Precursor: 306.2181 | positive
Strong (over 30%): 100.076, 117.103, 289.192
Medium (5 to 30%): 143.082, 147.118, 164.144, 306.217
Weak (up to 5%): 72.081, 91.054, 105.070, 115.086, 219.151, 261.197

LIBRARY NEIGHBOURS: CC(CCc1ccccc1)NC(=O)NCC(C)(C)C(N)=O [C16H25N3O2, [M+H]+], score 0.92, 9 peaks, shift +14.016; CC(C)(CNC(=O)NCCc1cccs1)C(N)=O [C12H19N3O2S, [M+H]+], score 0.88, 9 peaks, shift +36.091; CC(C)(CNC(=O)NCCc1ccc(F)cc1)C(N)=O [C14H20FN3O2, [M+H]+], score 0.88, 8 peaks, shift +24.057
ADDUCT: [M+H]+
NEUTRAL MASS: 305.2103
FORMULA: C17H27N3O2
SMILES: CC(NC(=O)NCC(C)(C)C(N)=O)C(C)(C)c1ccccc1
INSTRUMENT: Bruker timsTOF Pro 2
COLLISION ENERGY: 20 eV
CCS: 172.3
